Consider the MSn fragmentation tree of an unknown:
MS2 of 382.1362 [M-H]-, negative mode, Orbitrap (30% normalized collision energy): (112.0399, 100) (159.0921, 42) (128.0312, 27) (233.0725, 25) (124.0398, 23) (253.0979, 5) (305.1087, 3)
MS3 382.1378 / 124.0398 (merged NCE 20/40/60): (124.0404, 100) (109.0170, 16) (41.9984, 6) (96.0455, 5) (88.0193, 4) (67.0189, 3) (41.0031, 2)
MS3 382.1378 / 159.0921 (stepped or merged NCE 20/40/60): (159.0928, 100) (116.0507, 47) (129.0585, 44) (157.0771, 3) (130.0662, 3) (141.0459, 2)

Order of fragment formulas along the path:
C21H18F2N3O2-, minus C15H12F2N2 gives C6H6NO2-
C21H18F2N3O2-, minus C11H7F2NO2 gives C10H11N2-
{"formula": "C21H19F2N3O2", "name": "1-(2,6-difluorophenyl)-N-[(1H-indol-2-yl)methyl]-N-methyl-5-oxopyrrolidine-3-carboxamide", "smiles": "c1ccc2cc(CN(C)C(=O)C3CC(=O)N(c4c(F)cccc4F)C3)[nH]c2c1"}
